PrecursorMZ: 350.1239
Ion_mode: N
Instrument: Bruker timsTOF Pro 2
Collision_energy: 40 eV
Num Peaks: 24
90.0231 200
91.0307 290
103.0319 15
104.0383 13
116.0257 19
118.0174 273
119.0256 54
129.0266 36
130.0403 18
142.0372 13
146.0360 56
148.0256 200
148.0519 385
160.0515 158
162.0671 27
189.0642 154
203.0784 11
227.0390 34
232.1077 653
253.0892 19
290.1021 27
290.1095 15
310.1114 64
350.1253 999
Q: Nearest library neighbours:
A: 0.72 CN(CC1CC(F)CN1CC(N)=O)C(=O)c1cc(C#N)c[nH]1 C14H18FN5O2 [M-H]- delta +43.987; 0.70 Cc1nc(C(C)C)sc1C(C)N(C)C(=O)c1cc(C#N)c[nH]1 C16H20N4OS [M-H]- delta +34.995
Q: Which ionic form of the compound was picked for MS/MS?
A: [M-H]-
Q: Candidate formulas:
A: C16H16F3N5O (+1.4 ppm), C12H23FN5O2PS (+5.0 ppm), C18H17N5O3 (-5.6 ppm); 66 CHNOPSFCl formulas within 10 ppm
Q: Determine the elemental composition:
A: C16H16F3N5O
Q: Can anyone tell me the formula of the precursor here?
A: C16H15F3N5O-
Q: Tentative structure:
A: CN(CC1CCc2nc(C(F)(F)F)cn2C1)C(=O)c1c[nH]c(C#N)c1
